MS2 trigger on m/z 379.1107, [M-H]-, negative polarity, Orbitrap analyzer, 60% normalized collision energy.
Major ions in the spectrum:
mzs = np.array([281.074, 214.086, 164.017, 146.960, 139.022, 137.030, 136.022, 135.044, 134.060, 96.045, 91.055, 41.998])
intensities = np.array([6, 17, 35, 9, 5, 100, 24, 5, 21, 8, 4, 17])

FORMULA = C21H20N2O3S
SMILES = Cc1ccccc1C(=O)Nc1sc2c(c1C(=O)NCc1ccco1)CCC2
